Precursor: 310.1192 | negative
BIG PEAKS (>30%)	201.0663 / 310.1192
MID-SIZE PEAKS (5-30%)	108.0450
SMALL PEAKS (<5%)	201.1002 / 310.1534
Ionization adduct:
[M-H]-
Neutral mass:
311.1270
Based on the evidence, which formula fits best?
C17H17N3O3
Which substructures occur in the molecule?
amide, benzene ring, pyridine
What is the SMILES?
Cn1c(C(=O)Nc2ccc(C(=O)NC3CC3)cc2)cccc1=O
Which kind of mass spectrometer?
Orbitrap ID-X
Energy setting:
NCE 20
